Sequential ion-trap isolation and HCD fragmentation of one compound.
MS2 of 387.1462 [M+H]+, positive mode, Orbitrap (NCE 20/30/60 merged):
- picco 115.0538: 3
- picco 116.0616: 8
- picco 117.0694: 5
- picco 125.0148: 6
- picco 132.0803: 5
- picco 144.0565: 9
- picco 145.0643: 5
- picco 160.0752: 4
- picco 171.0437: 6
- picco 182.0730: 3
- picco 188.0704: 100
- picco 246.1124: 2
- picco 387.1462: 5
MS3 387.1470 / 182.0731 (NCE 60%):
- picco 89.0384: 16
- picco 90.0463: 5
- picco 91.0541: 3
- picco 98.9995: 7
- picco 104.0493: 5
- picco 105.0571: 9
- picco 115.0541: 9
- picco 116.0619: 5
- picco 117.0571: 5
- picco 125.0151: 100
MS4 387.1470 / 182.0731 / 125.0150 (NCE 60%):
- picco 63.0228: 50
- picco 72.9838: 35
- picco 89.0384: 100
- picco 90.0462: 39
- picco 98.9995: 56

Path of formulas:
C21H24ClN2O3+, minus C11H11NO3 gives C10H13ClN+, minus C3H7N gives C7H6Cl+
{"formula": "C21H23ClN2O3", "smiles": "O=C1CCCc2cc(C(=O)N(CCCO)Cc3cccc(Cl)c3)ccc2N1"}
